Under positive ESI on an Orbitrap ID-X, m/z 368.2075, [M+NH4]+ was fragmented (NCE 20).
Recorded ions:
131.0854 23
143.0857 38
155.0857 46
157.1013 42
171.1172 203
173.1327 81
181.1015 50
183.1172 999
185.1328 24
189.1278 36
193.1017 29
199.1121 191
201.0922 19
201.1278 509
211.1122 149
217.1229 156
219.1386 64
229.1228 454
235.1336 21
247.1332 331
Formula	C19H26O6
Np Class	Terpenoids / Sesquiterpenoids / Germacrane sesquiterpenoids
Smiles	C=C(C)C(=O)OC1CC(CO)CCCC(CO)=CC2OC(=O)C(=C)C21
Reported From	Sigesbeckia orientalis, Parkinsonia aculeata
